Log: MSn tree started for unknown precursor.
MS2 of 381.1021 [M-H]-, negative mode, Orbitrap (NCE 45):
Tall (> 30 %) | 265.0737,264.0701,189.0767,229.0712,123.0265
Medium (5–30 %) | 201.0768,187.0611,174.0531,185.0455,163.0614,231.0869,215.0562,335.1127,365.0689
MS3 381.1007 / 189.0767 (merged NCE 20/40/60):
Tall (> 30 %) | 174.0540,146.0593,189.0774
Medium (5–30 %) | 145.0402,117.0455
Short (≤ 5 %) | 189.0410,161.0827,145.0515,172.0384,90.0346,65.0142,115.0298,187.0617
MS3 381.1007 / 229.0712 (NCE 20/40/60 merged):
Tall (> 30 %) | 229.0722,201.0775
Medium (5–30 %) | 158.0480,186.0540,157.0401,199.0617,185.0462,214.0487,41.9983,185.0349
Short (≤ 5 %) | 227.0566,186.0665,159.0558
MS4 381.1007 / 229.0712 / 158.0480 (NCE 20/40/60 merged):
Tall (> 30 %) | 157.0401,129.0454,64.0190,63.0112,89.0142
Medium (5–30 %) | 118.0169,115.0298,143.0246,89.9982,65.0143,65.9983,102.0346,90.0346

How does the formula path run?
C19H17N4O3S-, minus C10H8O2S gives C9H9N4O-
1. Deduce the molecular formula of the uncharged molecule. C19H18N4O3S
2. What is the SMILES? CSc1ccccc1C(=O)Nc1nn(C)c2c1C(c1ccco1)CC(=O)N2
